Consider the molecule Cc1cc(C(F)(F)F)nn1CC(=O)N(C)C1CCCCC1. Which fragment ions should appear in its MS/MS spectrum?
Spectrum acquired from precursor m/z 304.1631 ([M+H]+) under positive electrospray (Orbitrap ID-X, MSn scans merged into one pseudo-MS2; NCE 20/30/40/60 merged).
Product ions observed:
+ (up to 5%): 123.0352 [C6H4FN2+]
++ (5 to 30%): 44.0494 [C2H6N+]; 55.0540 [C4H7+]; 72.0442 [C3H6NO+]; 83.0853 [C6H11+]; 113.0508 [C5H6FN2+]; 115.0353; 134.0212 [C5H3F3N+]; 204.0744 [C8H9F3N3+]; 304.1637 [C14H21F3N3O+]
+++ (over 30%): 163.0477 [C6H6F3N2+]; 222.0851 [C8H11F3N3O+]
